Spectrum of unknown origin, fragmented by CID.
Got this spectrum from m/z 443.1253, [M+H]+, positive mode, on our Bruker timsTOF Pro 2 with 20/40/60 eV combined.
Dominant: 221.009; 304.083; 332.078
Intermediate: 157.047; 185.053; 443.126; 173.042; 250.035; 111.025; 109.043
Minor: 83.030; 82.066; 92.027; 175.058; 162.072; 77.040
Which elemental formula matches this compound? C20H21F3N2O4S
SMILES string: O=S(=O)(c1ccc(OCC(F)F)cc1)N1CCC(C(=O)Nc2ccc(F)cc2)CC1
